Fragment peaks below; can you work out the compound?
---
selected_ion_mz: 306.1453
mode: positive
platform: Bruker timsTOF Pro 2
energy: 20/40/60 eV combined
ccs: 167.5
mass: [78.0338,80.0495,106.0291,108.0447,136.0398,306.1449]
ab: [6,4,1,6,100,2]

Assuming [M+H]+, what neutral mass results? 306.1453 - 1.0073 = 305.1380 Da.
Of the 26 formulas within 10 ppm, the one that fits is C15H19N3O4 (+1.5 ppm, RDBE 8).
The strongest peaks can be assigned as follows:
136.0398 C7H6NO2+, loss of C8H14N2O2
108.0447 C6H6NO+, loss of C9H14N2O3
80.0495 C5H6N+, loss of C10H14N2O4
78.0338 C5H4N+, loss of C10H16N2O4
Verdict: CCCN(C(=O)c1cccn(C)c1=O)C1CC(=O)N(C)C1=O (formula C15H19N3O4).
Configuration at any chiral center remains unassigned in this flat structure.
